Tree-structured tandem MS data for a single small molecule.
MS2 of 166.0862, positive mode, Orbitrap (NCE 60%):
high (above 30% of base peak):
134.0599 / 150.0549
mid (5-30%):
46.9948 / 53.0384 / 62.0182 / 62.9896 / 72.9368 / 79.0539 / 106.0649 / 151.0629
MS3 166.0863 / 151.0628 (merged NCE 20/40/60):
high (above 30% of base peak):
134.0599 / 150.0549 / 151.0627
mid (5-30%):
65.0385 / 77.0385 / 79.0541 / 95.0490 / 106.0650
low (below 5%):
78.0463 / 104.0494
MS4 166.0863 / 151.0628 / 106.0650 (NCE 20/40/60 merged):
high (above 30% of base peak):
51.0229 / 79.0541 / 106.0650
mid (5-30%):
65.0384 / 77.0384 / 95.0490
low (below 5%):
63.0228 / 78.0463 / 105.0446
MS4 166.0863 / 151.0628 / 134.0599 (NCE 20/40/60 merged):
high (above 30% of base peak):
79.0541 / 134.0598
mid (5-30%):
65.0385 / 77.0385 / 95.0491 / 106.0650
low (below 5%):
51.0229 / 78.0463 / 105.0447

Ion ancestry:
C9H12NO2+, minus CH3 gives C8H9NO2+, minus CHO2 gives C7H8N+
C9H12NO2+, minus CH3 gives C8H9NO2+, minus HO gives C8H8NO+
ADDUCT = [M+H-H2O]+
FORMULA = C9H13NO3
SMILES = O=C(NC1CC1)C1(C(=O)O)CCC1
